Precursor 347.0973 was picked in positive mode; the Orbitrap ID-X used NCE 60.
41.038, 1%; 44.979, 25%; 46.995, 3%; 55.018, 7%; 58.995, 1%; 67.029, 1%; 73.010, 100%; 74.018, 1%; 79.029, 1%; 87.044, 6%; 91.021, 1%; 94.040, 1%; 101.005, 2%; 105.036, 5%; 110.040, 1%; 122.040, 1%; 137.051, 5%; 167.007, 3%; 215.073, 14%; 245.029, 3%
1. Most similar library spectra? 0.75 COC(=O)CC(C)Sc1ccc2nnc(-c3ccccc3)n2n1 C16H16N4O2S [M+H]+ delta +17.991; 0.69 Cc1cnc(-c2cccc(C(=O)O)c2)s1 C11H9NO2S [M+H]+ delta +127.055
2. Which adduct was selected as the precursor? [M+H]+
3. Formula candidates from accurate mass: C16H15FN4O2S (+0.1 ppm), C24H11FN2 (-1.7 ppm), C13H19ClF4N2S (+1.9 ppm), C11H16ClFN8S (+2.6 ppm), C11H15F5N4OS (+3.9 ppm); 47 CHNOPSFCl formulas within 5 ppm
4. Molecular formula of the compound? C16H15FN4O2S
5. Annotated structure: n12nc(SC(CC)C(=O)OC)ccc1nnc2-c1cccc(F)c1
